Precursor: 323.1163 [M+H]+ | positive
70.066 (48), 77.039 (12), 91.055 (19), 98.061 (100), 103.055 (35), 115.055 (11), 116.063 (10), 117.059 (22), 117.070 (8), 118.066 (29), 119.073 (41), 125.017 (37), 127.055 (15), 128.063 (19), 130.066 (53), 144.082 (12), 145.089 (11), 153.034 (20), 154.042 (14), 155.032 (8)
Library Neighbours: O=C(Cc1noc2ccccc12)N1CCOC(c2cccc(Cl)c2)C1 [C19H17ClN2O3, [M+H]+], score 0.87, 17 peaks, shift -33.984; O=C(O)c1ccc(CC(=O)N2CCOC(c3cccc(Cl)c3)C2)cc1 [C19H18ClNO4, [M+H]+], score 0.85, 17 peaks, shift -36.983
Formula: C16H19ClN2O3
Fragments: 130.066 C9H8N+, 125.017 C7H6Cl+, 119.073 C8H9N+, 98.061 C5H8NO+, 70.066 C4H8N+
Diagnostic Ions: 125.017 = chlorobenzyl, 91.055 = benzyl/tropylium
Smiles: O=C1CCCC(C(=O)N2CCOC(c3cccc(Cl)c3)C2)N1
Instrument: Bruker timsTOF Pro 2
Collision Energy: 60 eV
Ccs: 171.4
